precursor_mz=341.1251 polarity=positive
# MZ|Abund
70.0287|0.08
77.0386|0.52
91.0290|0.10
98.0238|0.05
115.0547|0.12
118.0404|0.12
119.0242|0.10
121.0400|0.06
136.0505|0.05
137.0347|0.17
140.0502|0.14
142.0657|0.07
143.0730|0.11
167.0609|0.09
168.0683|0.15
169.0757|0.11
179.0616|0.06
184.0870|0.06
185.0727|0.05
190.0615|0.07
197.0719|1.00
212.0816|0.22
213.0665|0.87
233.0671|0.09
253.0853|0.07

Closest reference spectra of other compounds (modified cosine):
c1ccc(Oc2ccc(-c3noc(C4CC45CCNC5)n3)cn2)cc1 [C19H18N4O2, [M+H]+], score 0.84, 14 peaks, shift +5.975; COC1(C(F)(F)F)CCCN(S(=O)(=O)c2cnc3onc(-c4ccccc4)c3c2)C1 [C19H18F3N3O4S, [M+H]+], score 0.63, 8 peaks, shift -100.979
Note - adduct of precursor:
[M+H]+
From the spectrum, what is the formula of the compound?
C17H16N4O4
Hallmark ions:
77.0386 = phenyl
Report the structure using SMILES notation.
COC(=O)NCCc1nc(-c2ccc(Oc3ccccc3)nc2)no1
Which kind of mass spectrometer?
Bruker timsTOF Pro 2
CE:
60 eV
Collision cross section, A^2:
183.8
